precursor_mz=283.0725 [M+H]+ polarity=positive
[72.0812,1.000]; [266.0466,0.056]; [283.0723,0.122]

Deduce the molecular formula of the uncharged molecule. C10H13F3N2O2S. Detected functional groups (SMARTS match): primary amine; sulfonamide; benzene ring; aryl fluoride. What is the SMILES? c1(S(=O)(=O)NC(C)(C)CN)cc(F)c(F)c(F)c1. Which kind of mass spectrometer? Bruker timsTOF Pro 2. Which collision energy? 20 eV. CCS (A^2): 162.7.
